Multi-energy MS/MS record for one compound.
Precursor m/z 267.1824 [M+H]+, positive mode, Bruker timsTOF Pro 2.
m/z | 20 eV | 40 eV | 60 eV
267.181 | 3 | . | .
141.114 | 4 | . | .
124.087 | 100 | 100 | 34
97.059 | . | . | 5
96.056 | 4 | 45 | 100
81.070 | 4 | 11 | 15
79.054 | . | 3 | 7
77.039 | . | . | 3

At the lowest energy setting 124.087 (C6H10N3+) is the base peak; at the highest, 96.056 (C4H6N3+) is.
{"fragments": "124.087 C6H10N3+, 96.056 C4H6N3+, 81.070 C6H9+", "formula": "C13H22N4O2", "smiles": "CCn1nc(C)c(CNC(=O)C(C)(O)C2CCC2)n1"}
